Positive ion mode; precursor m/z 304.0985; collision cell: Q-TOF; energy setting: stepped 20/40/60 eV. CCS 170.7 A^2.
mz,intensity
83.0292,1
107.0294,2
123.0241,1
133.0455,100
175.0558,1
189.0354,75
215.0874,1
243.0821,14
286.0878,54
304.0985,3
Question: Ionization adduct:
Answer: [M+H]+
Question: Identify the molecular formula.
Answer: C16H14FNO4
Question: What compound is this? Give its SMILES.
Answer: O=C(NCC1(C(=O)O)CC1)c1ccc(-c2ccc(F)cc2)o1
